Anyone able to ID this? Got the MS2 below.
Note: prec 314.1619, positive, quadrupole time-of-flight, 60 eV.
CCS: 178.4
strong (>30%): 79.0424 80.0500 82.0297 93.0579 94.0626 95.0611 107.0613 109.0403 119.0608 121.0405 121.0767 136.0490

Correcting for [M+H]+, the parent compound comes out at 314.1619 - 1.0073 = 313.1546 Da.
Got 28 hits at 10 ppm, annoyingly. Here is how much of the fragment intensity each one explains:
C13H20FN5O3 -1.3 ppm, 90%
C16H19N5O2 +2.4 ppm, 90%
C14H24N3O3P -2.9 ppm, 90%
C15H24ClN3O2 -3.5 ppm, 90%
Tied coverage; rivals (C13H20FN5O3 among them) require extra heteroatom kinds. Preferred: C16H19N5O2, +2.4 ppm, RDBE 10.
Taking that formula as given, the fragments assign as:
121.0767 C7H9N2+, loss of C9H11N3O2
121.0405 C6H5N2O+, loss of C10H15N3O
109.0403 C5H5N2O+, loss of C11H15N3O
107.0613 C6H7N2+, loss of C10H13N3O2
93.0579 C6H7N+, loss of C10H13N4O2
82.0297 C4H4NO+, loss of C12H16N4O
79.0424 C5H5N+, loss of C11H15N4O2
Product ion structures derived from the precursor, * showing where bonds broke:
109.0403 *c1cc(OC)ncn1
107.0613 *CN(*)c1ccncc1
79.0424 *c1ccncc1
Our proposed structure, COc1cc(C(=O)N2CCN(c3ccncc3)C(C)C2)ncn1, matches the formula C16H19N5O2.
